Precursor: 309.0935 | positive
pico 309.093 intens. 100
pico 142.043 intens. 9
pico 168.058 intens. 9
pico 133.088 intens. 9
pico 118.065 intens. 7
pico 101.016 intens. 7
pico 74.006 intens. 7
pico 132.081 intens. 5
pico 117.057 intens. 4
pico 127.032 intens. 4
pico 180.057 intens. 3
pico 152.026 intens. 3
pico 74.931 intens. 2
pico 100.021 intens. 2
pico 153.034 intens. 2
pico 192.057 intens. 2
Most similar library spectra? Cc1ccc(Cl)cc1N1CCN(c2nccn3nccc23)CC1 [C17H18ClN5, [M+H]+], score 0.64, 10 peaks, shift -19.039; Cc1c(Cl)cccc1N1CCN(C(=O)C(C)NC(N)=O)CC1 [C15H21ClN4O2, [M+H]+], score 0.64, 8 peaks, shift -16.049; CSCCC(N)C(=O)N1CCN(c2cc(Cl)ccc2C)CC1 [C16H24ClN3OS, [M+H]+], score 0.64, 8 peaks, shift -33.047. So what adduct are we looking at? [M+H]+. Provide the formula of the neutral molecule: C14H17ClN4S. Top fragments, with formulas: 168.058 C9H11ClN+, 142.043 C5H8N3S+, 133.088 C9H11N+, 132.081 C9H10N+, 127.032 C5H7N2S+, 118.065 C8H8N+, 117.057 C8H7N+, 101.016 C3H5N2S+. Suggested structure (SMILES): Cc1nsc(N2CCN(c3cc(Cl)ccc3C)CC2)n1. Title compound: 1-(5-chloro-2-methylphenyl)-4-(3-methyl-1,2,4-thiadiazol-5-yl)piperazine. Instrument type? Orbitrap ID-X. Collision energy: NCE 15/20/45/60 merged.
